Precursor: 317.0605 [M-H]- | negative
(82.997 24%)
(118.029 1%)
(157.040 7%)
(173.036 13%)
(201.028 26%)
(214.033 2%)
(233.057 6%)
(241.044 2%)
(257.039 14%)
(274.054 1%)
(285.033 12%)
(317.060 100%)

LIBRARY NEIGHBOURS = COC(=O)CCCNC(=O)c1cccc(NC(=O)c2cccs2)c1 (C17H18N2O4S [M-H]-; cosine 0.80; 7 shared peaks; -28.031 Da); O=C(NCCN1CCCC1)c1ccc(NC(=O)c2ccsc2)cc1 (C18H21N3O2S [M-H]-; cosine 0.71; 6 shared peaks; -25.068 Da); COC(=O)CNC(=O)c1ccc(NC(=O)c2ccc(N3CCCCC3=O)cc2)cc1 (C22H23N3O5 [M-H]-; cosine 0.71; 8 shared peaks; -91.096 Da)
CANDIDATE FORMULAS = C15H14N2O4S (+1.1 ppm), C10H17F3N2O2S2 (-1.8 ppm), C10H12ClF5N4 (+2.2 ppm), C9H17Cl2FN4O3 (+5.0 ppm); 77 CHNOPSFCl formulas within 10 ppm
FORMULA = C15H14N2O4S
FRAGMENTS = 257.039 C13H9N2O2S-; 173.036 C9H5N2O2-; 82.997 C4H3S-
SMILES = COC(=O)CNC(=O)c1ccc(NC(=O)c2ccsc2)cc1
INSTRUMENT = Bruker timsTOF Pro 2
COLLISION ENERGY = 20/40/60 eV combined
CCS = 181.5
